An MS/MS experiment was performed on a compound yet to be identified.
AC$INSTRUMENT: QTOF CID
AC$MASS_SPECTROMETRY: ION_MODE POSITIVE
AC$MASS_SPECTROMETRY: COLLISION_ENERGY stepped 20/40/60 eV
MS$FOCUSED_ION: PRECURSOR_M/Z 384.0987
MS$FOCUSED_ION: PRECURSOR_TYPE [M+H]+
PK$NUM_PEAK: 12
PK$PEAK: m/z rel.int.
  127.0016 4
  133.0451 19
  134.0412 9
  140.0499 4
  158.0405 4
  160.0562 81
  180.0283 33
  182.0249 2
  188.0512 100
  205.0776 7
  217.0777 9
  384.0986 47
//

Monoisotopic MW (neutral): 383.0904. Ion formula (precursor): C20H16F2N3OS+. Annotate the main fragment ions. 217.0777 C12H10FN2O+, 205.0776 C11H10FN2O+, 188.0512 C11H7FNO+, 180.0283 C9H7FNS+, 160.0562 C10H7FN+, 158.0405 C10H5FN+, 140.0499 C10H6N+. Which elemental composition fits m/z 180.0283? C9H7FNS+. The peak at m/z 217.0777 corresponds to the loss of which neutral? C8H6FNS. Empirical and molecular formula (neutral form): C20H15F2N3OS. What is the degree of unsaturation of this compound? 14. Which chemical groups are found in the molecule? amide, benzene ring, pyridine, thiazole, aryl fluoride. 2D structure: Cc1nc2cc(F)ccc2cc1C(=O)NCCc1nc2cc(F)ccc2s1.
